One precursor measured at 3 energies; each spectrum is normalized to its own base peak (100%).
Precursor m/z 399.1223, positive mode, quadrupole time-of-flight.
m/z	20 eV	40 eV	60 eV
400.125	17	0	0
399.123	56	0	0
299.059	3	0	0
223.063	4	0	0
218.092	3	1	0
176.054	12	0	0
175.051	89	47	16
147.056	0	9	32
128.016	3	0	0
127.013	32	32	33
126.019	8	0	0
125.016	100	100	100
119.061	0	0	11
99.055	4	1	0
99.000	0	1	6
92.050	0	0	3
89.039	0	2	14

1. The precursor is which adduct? [M+H]+
2. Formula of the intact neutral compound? C20H19ClN4O3
3. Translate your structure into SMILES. Cn1c(=O)[nH]c2ccc(C(=O)N3CCN(Cc4ccc(Cl)cc4)C(=O)C3)cc21
